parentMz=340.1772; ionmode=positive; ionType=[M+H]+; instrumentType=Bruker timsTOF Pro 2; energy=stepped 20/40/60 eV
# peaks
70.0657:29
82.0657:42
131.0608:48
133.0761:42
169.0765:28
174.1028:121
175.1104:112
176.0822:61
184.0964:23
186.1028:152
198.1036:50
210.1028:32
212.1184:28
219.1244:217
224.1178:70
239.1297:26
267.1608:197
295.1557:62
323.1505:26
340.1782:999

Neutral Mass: 339.1695
Precursor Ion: C18H22N5O2+
Fragments: 295.1557 C17H19N4O+, 267.1608 C16H19N4+, 219.1244 C11H15N4O+, 186.1028 C11H12N3+, 174.1028 C10H12N3+
Neutral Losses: CH3NO (formamide (or NH3 + CO)) to 295.1557
Formula: C18H21N5O2
Rdbe: 11
Groups: amide, tertiary amine, benzene ring, pyridine, piperazine
Smiles: NC(=O)c1cc(N2CCN(CC(=O)Nc3ccccc3)CC2)ccn1
